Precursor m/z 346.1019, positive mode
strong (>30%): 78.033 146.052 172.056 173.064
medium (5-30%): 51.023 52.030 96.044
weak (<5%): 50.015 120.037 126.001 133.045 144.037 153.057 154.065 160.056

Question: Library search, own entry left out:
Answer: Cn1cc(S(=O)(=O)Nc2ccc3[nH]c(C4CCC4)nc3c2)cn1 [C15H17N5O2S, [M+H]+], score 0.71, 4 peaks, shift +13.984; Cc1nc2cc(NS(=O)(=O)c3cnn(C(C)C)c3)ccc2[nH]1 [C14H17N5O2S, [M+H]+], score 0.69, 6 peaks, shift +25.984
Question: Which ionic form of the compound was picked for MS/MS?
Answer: [M+H]+
Question: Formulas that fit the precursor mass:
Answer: C17H16FN3O2S (-0.3 ppm), C10H16N7O5P (-1.2 ppm), C11H16ClN7O4 (-1.8 ppm); 42 CHNOPSFCl formulas within 5 ppm
Question: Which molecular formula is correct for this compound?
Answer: C17H16FN3O2S
Question: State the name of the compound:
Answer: Vonoprazan
Question: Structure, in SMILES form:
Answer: CNCc1cc(-c2ccccc2F)n(S(=O)(=O)c2cccnc2)c1
Question: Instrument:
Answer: Orbitrap ID-X
Question: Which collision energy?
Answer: NCE 60%
